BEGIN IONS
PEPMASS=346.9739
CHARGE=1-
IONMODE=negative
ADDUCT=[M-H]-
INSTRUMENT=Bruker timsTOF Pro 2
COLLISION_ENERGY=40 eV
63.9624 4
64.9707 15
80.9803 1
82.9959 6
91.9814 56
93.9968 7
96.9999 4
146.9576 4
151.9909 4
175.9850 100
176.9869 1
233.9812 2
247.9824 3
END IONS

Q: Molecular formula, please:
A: C12H10ClFN2O3S2
Q: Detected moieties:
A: amide; sulfonamide; benzene ring; thiophene; aryl fluoride; aryl chloride
Q: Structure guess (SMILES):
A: CNS(=O)(=O)c1csc(C(=O)Nc2ccc(Cl)cc2F)c1
